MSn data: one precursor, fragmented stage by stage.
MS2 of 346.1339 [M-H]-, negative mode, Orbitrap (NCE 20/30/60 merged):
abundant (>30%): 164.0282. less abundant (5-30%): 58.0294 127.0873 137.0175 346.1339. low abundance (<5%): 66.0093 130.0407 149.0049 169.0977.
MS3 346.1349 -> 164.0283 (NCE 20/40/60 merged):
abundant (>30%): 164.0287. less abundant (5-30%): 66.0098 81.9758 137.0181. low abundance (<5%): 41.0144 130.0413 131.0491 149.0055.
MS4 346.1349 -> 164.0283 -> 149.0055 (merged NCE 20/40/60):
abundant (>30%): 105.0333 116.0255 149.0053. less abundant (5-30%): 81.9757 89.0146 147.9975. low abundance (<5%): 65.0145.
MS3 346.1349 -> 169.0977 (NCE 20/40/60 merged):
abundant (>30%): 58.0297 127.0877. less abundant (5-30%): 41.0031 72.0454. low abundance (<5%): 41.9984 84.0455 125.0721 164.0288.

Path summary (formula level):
C16H20N5O2S- -(C9H14N2O2)-> C7H6N3S- -(CH3)-> C6H3N3S-
C16H20N5O2S- -(C8H7N3S)-> C8H13N2O2-
{"formula": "C16H21N5O2S", "smiles": "CC(=O)N1CCN(C(=O)CCNc2ncnc3scc(C)c23)CC1"}
